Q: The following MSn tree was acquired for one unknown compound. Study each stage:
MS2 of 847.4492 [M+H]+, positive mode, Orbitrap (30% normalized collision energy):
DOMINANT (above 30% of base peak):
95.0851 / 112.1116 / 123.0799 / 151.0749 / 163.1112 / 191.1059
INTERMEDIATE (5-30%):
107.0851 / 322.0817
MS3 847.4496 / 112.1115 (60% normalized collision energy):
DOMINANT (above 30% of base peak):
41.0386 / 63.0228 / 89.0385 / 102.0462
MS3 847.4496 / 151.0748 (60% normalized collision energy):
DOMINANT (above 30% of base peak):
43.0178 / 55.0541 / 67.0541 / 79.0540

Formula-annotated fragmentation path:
C46H63N4O11+, minus C39H49N3O11 gives C7H14N+
formula	C46H62N4O11
class	Macrolactams
smiles	COC1C=COC2(C)Oc3c(C)c(O)c4c(c3C2=O)C2=NC3(CCN(CC(C)C)CC3)NC2=C(NC(=O)C(C)=CC=CC(C)C(O)C(C)C(O)C(C)C(OC(C)=O)C1C)C4=O
name	Rifabutin
